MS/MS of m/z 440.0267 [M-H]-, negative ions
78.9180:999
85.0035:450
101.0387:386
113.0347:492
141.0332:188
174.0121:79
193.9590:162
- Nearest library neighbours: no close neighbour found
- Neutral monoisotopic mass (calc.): 441.0324
- Elemental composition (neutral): C20H16BrN3O4
- Molecular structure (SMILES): CCOC(=O)C1=NNC2(c3ccccc3)C(=O)N(c3cccc(Br)c3)C(=O)C12
- Which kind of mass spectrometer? Orbitrap ID-X
- Collision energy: 60% (normalized)
